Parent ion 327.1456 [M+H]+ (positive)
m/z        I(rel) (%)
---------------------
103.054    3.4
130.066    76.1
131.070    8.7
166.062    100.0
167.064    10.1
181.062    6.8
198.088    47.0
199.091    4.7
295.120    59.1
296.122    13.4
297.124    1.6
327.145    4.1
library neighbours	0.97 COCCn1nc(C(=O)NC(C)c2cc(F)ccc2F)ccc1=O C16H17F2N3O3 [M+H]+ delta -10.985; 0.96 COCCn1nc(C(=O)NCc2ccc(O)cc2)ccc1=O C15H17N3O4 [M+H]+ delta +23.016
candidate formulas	C17H18N4O3 (+1.3 ppm), C12H21F3N4OS (-1.5 ppm), C17H23FO3S (+9.6 ppm); 46 CHNOPSFCl formulas within 10 ppm
formula	C17H18N4O3
smiles	N(C(=O)c1ccc(=O)n(CCOC)n1)C(C)c1ccc(C#N)cc1
instrument	Bruker timsTOF Pro 2
collision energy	20 eV
ccs	188.1
